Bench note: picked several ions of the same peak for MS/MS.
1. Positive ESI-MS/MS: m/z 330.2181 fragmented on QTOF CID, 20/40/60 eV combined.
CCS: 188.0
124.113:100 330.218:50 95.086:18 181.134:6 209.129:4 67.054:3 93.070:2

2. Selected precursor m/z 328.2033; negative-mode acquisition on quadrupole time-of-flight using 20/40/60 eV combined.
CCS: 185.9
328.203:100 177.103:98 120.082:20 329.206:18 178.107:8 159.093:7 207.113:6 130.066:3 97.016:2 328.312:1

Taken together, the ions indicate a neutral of 329.2108 from 330.2181 as [M+H]+, 329.2106 from 328.2033 as [M-H]-.
FORMULA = C19H27N3O2
FRAGMENTS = from the [M+H]+ precursor, 209.129 C11H17N2O2+; 181.134 C10H17N2O+; 124.113 C8H14N+; 95.086 C7H11+
SMILES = CCc1ccccc1NC(=O)CNC(=O)CN1CCC2CCCC21
